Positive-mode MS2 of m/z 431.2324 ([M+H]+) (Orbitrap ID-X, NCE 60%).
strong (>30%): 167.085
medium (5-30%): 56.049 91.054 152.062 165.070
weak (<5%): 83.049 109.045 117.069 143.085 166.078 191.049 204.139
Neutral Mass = 430.2256
Precursor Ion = C27H31N2O3+
Fragments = 167.085 C13H11+; 165.070 C13H9+; 152.062 C12H8+
Diagnostic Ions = 91.054 = benzyl/tropylium
Formula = C27H30N2O3
Rdbe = 14
Groups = alcohol; urea; benzene ring
Smiles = O1CCC(C(O)(CNC(=O)NC(c2ccccc2)c2ccccc2)c2ccccc2)CC1
